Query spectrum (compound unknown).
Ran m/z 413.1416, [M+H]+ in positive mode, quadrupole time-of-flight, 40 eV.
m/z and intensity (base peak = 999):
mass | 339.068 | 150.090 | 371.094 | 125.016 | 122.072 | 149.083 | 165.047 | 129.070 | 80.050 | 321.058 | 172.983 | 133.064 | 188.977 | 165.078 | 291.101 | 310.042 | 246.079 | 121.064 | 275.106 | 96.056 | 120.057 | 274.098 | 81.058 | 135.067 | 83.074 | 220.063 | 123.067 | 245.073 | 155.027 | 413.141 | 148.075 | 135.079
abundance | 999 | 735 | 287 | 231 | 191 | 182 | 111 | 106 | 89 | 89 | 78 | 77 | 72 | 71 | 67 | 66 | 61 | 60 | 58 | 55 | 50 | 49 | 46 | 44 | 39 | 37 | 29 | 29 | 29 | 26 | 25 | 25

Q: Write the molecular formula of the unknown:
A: C18H25ClN4O3S
Q: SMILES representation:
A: O=S(=O)(c1cc(Cl)cc(COC)c1)N1CCCC(c2nncn2C(C)C)C1
Q: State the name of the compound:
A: 1-[3-chloro-5-(methoxymethyl)benzenesulfonyl]-3-[4-(propan-2-yl)-4H-1,2,4-triazol-3-yl]piperidine
